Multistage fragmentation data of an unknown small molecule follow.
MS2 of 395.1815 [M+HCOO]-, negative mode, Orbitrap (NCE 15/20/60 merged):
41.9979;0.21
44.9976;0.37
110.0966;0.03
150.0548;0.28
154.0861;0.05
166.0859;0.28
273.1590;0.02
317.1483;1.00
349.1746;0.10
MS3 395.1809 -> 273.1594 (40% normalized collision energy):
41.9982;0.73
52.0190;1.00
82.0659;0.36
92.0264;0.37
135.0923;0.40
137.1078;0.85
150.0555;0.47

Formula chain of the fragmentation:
C19H27N2O7- -(C3H6O5)-> C16H21N2O2-
Which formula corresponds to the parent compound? C18H26N2O5. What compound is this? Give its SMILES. COC(=O)C(CC(C)C)NC(=O)CCNC(=O)c1cccc(OC)c1.
